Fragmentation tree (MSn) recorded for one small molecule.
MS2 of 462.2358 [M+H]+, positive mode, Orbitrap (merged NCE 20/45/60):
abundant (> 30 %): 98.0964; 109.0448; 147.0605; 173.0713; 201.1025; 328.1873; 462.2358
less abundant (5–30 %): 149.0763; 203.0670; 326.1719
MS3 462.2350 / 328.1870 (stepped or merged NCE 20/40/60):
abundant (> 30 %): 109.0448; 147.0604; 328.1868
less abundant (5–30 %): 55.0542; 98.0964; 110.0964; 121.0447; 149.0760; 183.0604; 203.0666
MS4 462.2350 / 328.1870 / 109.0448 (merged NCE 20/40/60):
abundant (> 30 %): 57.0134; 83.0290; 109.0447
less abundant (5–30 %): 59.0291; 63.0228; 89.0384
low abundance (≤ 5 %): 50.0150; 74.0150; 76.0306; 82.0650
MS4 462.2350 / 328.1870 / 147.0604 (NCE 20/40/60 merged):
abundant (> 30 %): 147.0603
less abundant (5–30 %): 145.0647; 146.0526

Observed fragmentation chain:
C28H30F2N3O+, minus C7H6N2O gives C21H24F2N+, minus C14H18FN gives C7H6F+
C28H30F2N3O+, minus C7H6N2O gives C21H24F2N+, minus C11H16FN gives C10H8F+
{"formula": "C28H29F2N3O", "class": "Diphenylmethanes", "smiles": "O=c1[nH]c2ccccc2n1C1CCN(CCCC(c2ccc(F)cc2)c2ccc(F)cc2)CC1", "name": "pimozide"}
